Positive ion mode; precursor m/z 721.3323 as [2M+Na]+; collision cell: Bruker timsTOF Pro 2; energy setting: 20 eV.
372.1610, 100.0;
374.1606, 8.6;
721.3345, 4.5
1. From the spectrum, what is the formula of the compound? C19H27NO3S
2. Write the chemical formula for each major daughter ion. 372.1610 C19H27NNaO3S+
